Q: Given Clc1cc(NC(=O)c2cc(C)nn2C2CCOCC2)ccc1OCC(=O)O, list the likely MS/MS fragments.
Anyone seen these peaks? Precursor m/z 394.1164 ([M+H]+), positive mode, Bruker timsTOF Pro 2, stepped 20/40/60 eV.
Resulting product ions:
# intense [30-100%]
109.040 [C5H5N2O+], 310.059 [C13H13ClN3O4+]
# moderate [5-30%]
156.021 [C7H7ClNO+], 322.059 [C14H13ClN3O4+], 394.117 [C18H21ClN3O5+]
# faint [0-5%]
85.065 [C5H9O+]
